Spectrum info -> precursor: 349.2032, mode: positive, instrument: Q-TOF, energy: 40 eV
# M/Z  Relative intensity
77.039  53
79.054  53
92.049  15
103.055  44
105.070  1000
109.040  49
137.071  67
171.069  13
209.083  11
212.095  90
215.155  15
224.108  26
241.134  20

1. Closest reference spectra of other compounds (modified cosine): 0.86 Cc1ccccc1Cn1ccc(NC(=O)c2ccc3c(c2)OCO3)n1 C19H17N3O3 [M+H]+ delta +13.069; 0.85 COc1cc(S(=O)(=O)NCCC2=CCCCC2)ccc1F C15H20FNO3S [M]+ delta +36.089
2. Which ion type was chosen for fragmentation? [M+H]+
3. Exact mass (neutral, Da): 348.1950
4. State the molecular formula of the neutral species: C21H24N4O
5. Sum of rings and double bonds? 12
6. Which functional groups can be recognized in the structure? amide, benzene ring, pyridine, pyrazole
7. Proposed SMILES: CCn1nc(C)cc1C(=O)N(Cc1ccccn1)Cc1ccccc1C
8. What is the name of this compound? 1-ethyl-3-methyl-N-[(2-methylphenyl)methyl]-N-[(pyridin-2-yl)methyl]-1H-pyrazole-5-carboxamide
